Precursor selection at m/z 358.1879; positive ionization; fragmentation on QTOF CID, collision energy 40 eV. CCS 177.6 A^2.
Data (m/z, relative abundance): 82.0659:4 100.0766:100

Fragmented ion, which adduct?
[M+H]+
State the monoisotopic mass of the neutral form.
357.1801
Best-fit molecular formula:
C18H23N5O3
MS2 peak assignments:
100.0766 C5H10NO+, 82.0659 C5H8N+
Detected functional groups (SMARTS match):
amide; alcohol; tertiary amine; pyridine; piperazine; pyrrolidine
Identify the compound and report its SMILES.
c1ccc(N2CCN(C(=O)c3coc(CN4CCC(O)C4)n3)CC2)nc1
